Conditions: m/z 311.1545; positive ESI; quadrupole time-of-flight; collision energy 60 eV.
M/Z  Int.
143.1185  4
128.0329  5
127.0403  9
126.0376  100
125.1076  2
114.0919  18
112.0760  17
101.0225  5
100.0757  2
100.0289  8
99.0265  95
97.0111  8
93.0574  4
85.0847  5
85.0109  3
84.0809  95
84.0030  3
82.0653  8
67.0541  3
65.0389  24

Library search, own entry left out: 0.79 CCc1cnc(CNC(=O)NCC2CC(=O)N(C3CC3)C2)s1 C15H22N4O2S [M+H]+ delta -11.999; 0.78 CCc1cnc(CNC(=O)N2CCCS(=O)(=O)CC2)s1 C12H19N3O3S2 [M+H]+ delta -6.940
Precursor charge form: [M+H]+
Based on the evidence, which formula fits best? C14H22N4O2S
Annotate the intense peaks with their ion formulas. 126.0376 C6H8NS+; 114.0919 C6H12NO+; 112.0760 C6H10NO+; 97.0111 C5H5S+; 93.0574 C6H7N+; 84.0809 C5H10N+; 82.0653 C5H8N+; 65.0389 C5H5+
Double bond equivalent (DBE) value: 6
Structure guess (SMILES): CCc1cnc(CNC(=O)N2CCCC(C(=O)NC)C2)s1
